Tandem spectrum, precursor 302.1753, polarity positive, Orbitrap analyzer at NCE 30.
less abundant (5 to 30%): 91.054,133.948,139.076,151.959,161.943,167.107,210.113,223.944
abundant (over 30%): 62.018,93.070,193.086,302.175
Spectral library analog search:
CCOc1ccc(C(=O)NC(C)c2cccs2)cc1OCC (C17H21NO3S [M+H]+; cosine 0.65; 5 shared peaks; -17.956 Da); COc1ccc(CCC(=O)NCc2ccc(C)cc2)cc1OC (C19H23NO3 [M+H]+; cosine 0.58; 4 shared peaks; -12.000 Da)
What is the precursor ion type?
[M+H]+
Exact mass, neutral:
301.1678
Neutral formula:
C18H23NO3
